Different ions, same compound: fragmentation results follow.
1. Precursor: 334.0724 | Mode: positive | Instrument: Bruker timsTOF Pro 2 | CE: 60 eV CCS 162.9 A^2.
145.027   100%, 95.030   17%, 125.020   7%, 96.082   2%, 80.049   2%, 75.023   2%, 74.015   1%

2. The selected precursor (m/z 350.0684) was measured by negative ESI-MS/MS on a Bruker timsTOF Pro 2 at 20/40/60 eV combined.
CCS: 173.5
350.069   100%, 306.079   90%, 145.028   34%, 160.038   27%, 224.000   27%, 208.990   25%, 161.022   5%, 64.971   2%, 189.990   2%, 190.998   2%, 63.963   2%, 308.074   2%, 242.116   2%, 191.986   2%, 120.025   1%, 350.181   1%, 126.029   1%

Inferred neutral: 351.0757 from 334.0724 as [M+H-H2O]+; 351.0757 from 350.0684 as [M-H]-
Question: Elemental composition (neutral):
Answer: C14H16F3NO4S
Question: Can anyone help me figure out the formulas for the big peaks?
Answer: from the [M-H]- precursor, 306.079 C13H15F3NO2S-, 224.000 C7H5F3NO2S-, 208.990 C7H4F3O2S-, 145.028 C7H4F3-
Question: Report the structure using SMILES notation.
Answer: O=C(O)CCC1CCCN1S(=O)(=O)c1cccc(C(F)(F)F)c1
